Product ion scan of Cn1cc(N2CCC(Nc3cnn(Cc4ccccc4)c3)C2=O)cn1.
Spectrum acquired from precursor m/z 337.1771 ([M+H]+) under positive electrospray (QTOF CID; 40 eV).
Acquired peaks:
m/z 200.1187 intensidad 0.09 C12H14N3+
m/z 173.0950 intensidad 0.06
m/z 164.0824 intensidad 0.05 C8H10N3O+
m/z 157.0762 intensidad 0.03 C10H9N2+
m/z 145.0764 intensidad 0.02
m/z 136.0508 intensidad 0.02 C6H6N3O+
m/z 123.0790 intensidad 0.04
m/z 122.0713 intensidad 0.09 C6H8N3+
m/z 110.0714 intensidad 0.11 C5H8N3+
m/z 109.0637 intensidad 0.04
m/z 108.0560 intensidad 0.02 C5H6N3+
m/z 96.0562 intensidad 0.03 C4H6N3+
m/z 91.0547 intensidad 1.00 C7H7+
Collision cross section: 189.7
